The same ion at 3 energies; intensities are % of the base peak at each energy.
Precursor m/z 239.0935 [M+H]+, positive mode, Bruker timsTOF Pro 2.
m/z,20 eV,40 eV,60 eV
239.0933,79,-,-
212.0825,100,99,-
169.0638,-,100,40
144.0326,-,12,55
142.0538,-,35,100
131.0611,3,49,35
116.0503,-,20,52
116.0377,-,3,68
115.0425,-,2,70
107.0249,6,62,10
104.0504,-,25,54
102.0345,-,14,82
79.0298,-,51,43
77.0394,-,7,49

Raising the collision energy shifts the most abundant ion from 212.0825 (C12H10N3O+) to 142.0538 (C9H6N2+).
Fragments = 212.0825 C12H10N3O+; 144.0326 C8H4N2O+; 142.0538 C9H6N2+; 131.0611 C8H7N2+; 116.0503 C8H6N+; 116.0377 C7H4N2+; 115.0425 C8H5N+; 107.0249 C5H3N2O+
Formula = C13H10N4O
Smiles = CN(C(=O)c1cncnc1)c1ccccc1C#N
